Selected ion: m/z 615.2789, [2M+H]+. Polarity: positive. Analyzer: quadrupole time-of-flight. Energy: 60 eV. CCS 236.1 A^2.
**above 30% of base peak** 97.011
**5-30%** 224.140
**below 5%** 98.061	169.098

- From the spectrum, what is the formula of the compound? C15H21N3O2S
- Identify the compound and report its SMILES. O=C1CCC(C(=O)N2CCCN(Cc3cccs3)CC2)N1
